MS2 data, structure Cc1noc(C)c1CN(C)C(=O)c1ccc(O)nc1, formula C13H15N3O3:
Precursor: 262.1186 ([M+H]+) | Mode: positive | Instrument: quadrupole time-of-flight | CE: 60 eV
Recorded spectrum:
data <- data.frame(mz = c(94.030, 122.025, 92.038, 135.056, 78.035, 120.032, 107.061),
  rel = c(1.00, 0.80, 0.50, 0.28, 0.25, 0.19, 0.18),
  annotation = c("C5H4NO+", "C6H4NO2+", "C5H4N2+", "C7H7N2O+", "C5H4N+", "C6H4N2O+", "C6H7N2+"))
